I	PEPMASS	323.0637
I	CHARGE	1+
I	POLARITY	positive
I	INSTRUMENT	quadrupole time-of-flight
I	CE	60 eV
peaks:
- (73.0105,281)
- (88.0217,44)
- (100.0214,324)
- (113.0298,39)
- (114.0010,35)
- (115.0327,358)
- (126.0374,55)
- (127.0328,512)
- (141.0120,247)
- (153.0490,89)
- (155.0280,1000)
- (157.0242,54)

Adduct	[M+H]+
Formula	C13H14N4O2S2
Smiles	Cc1cnc(NC(=O)C2CC2C(=O)Nc2ncc(C)s2)s1
